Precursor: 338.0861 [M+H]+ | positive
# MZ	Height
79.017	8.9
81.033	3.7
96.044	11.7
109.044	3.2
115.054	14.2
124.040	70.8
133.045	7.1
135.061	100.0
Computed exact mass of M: 337.0784. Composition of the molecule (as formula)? C16H16FNO4S. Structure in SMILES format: CS(=O)(=O)Cc1ccc(C(=O)NC2CCc3c(F)cccc32)o1. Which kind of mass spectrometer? Bruker timsTOF Pro 2. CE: 40 eV. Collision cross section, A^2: 178.2.
